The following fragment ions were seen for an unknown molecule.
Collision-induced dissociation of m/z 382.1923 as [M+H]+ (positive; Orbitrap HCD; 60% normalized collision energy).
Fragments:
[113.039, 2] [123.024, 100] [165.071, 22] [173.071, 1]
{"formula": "C22H24FN3O2", "class": "Organooxygen compounds / Carbonyl compounds", "smiles": "O=C(CCCN1CCC(n2c(=O)[nH]c3ccccc32)CC1)c1ccc(F)cc1", "name": "Benperidol"}
